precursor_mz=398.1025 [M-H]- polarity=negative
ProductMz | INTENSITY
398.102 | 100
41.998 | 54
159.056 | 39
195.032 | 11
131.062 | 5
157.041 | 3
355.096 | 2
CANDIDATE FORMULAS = C19H18ClN5O3 (-0.1 ppm), C11H22ClN7O5S (+1.5 ppm), C13H19F2N3O9 (+2.1 ppm); 83 CHNOPSFCl formulas within 5 ppm
FORMULA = C19H18ClN5O3
FRAGMENTS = 195.032 C9H8ClN2O-, 159.056 C9H7N2O-, 157.041 C9H5N2O-, 131.062 C8H7N2-, 41.998 CNO-
SMILES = NC(=O)N1CCc2cc(NC(=O)c3cc(N4CCNC4=O)ccc3Cl)ccc21
INSTRUMENT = Orbitrap ID-X
COLLISION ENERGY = stepped or merged NCE 20/30/60
